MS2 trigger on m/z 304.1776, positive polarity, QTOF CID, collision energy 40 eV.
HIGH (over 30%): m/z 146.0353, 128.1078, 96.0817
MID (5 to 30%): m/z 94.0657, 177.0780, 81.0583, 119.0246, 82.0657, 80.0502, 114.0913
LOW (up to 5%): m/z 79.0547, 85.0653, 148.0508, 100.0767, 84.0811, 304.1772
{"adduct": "[M+H]+", "formula": "C15H21N5O2", "precursor_ion": "C15H22N5O2+", "smiles": "COC1CC(CN(C)C(=O)c2ccc3nncn3c2)N(C)C1"}
